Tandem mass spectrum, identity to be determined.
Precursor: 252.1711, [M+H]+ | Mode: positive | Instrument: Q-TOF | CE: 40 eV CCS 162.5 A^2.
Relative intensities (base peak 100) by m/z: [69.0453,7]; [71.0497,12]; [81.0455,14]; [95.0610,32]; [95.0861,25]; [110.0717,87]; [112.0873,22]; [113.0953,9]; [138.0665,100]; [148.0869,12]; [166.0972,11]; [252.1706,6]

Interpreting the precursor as [M+H]+ gives M = 252.1711 - 1.0073, i.e. 251.1638 Da.
Of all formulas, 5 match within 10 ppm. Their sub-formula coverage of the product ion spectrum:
C13H21N3O2 +1.8 ppm, 100%
C10H22FN3O3 -2.8 ppm, 6%
C11H26NO3P -4.8 ppm, 27%
C8H22ClN7 +5.2 ppm, 33%
C12H26ClNO2 -5.5 ppm, 0%
We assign C13H21N3O2, which fits the MS/MS peaks best (+1.8 ppm; RDBE = 5).
Explaining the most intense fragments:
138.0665 C6H8N3O+, loss of C7H14O
112.0873 C5H10N3+, loss of C8H12O2
110.0717 C5H8N3+, loss of C8H14O2
95.0861 C7H11+, loss of C6H11N3O2
95.0610 C5H7N2+, loss of C8H15NO2
Which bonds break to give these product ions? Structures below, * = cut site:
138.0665 *C(=O)Nc1cn(C)nc1C
112.0873 *Nc1cn(C)nc1C
110.0717 *Nc1cn(C)nc1C
95.0610 *c1cn(C)nc1C
Compound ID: N-(1,3-dimethyl-1H-pyrazol-4-yl)-2-ethyloxane-3-carboxamide; molecular formula C13H21N3O2; SMILES CCC1OCCCC1C(=O)Nc1cn(C)nc1C
Any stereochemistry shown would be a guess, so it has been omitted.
